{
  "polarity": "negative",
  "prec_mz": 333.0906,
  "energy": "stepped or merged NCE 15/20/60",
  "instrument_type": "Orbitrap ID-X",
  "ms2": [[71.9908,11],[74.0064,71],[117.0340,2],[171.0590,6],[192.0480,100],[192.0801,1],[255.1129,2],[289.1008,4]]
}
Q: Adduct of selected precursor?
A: [M-H]-
Q: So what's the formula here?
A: C16H18N2O4S
Q: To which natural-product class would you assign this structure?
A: Amino acids and Peptides; β-lactams; Penicillins
Q: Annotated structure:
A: CC1(C)SC2C(NC(=O)Cc3ccccc3)C(=O)N2C1C(=O)O
Q: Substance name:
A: penicillin g
